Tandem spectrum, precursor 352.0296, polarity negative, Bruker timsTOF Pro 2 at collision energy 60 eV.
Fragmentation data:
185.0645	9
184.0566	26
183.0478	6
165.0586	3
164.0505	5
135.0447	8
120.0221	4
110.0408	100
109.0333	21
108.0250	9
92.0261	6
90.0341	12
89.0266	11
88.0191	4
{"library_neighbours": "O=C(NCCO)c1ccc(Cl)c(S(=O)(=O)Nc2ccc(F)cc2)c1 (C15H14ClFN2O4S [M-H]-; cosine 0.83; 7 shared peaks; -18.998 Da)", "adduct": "[M-H]-", "formula": "C15H12FNO6S", "fragments": "135.0447 C8H7O2-, 120.0221 C7H4O2-, 110.0408 C6H5FN-, 108.0250 C6H3FN-, 92.0261 C6H4O-, 90.0341 C6H4N-, 88.0191 C6H2N-", "smiles": "COC(=O)c1cccc(S(=O)(=O)Nc2ccc(F)c(C(=O)O)c2)c1"}
